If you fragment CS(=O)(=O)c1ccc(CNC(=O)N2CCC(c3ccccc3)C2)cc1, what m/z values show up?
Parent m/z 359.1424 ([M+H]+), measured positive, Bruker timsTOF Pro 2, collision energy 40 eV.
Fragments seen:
abundant [above 30% of base peak] | 91.0545 [C7H7+],131.0861 [C10H11+]
less abundant [5-30%] | 105.0340,107.0495,116.0625 [C9H8+],129.0703 [C10H9+],146.0969 [C10H12N+],148.1122 [C10H14N+]
low abundance [below 5%] | 103.0543 [C8H7+],115.0550 [C9H7+],169.0307 [C8H9O2S+],174.0915 [C11H12NO+]
CCS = 194.8
